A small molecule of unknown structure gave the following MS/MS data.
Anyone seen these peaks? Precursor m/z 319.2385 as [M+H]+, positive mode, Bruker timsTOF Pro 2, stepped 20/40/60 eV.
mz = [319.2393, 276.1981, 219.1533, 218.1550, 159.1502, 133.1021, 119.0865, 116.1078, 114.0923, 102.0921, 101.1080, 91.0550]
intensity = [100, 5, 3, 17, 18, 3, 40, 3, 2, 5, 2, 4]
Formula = C19H30N2O2
Groups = amide, alcohol, tertiary amine, benzene ring
Smiles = Cc1ccc(CCC(=O)N2CCCN(C(C)CO)CC2)c(C)c1
Name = 3-(2,4-dimethylphenyl)-1-[4-(1-hydroxypropan-2-yl)-1,4-diazepan-1-yl]propan-1-one
